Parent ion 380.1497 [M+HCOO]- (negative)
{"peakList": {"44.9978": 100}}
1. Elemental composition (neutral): C16H22ClN5O
2. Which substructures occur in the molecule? urea; pyridine; pyrazole; aryl chloride
3. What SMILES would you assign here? Cc1ccc(CNC(=O)NCC(C)(C)C)c(-n2cc(Cl)cn2)n1
4. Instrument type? Orbitrap ID-X
5. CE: NCE 15/20/60 merged
